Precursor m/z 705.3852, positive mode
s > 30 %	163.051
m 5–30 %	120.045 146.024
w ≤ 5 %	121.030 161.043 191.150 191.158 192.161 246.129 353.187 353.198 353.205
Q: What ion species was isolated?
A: [2M+H]+
Q: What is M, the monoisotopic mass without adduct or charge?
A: 352.1899
Q: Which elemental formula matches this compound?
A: C20H24N4O2
Q: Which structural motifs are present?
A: amide, aniline nitrogen, urea, benzene ring, piperazine
Q: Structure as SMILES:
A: Cc1cccc(N2CCN(C(=O)c3ccc(NC(N)=O)cc3)CC2C)c1
Q: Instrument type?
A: Bruker timsTOF Pro 2
Q: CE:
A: 60 eV
Q: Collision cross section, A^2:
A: 279.5
